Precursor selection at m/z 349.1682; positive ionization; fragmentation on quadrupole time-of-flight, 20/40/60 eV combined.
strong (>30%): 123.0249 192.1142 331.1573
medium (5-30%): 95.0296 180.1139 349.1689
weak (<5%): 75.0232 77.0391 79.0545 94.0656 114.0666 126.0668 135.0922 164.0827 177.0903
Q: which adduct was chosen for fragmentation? [M+H]+. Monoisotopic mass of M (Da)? 348.1598. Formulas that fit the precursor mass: C10H27ClFN6O2P (+1.0 ppm), C17H21FN4O3 (+3.3 ppm), C15H18F2N8 (-3.8 ppm), C13H26F2O8 (+3.9 ppm); 57 CHNOPSFCl formulas within 10 ppm. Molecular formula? C17H21FN4O3. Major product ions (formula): 331.1573 C17H20FN4O2+; 123.0249 C7H4FO+; 95.0296 C6H4F+. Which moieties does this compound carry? amide, alcohol, benzene ring, aryl fluoride. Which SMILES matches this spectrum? c1cccc(C(=O)NCC2CC(c3nn(C)c(=O)n3C)CC2O)c1F.
